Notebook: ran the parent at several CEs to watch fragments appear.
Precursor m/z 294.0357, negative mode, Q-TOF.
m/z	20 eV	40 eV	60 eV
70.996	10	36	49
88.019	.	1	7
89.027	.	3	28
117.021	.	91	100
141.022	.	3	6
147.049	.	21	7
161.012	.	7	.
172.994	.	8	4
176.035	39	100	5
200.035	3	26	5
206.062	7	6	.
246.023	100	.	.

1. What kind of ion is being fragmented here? [M-H]-
2. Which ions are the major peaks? 176.035 C9H6NO3-; 117.021 C7H3NO-; 89.027 C6H3N-
3. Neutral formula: C12H10FN3O3S
4. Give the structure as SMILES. COC(=O)c1ccc(F)c(NC(=O)c2snnc2C)c1
